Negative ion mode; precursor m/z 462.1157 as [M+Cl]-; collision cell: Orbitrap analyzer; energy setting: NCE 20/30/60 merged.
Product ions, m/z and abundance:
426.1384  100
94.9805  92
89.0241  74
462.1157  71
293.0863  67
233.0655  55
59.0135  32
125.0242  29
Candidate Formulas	C25H22N3O2P (+3.1 ppm), C19H25NO10 (-3.6 ppm), C11H25F4N7O2S2 (+3.7 ppm); 92 CHNOPSFCl formulas within 5 ppm
Formula	C19H25NO10
Fragments	426.1384 C19H24NO10-, 293.0863 C11H17O9-, 233.0655 C9H13O7-, 125.0242 C6H5O3-, 89.0241 C3H5O3-, 59.0135 C2H3O2-
Neutral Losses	ClH (hydrogen chloride) to 426.1384
Rdbe	8
Class	Organic oxygen compounds > Organooxygen compounds > Carbohydrates and carbohydrate conjugates
Smiles	C1(O)(CO)COC(OCC2OC(Oc3c[nH]c4ccccc34)C(O)C(O)C2O)C1O
